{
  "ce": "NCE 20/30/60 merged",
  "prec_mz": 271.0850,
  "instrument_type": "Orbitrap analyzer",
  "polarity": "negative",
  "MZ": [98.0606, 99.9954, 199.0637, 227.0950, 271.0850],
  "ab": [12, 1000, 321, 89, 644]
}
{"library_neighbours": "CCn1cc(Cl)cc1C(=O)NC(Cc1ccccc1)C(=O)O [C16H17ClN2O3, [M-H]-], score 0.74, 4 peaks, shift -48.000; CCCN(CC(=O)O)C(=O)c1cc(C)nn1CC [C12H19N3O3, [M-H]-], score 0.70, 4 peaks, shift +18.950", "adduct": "[M-H]-", "formula": "C12H17ClN2O3", "fragments": "227.0950 C11H16ClN2O-; 199.0637 C9H12ClN2O-; 99.9954 C4H3ClN-", "smiles": "C(NC(=O)c1cc(Cl)cn1CC)(C(=O)O)C(C)C"}
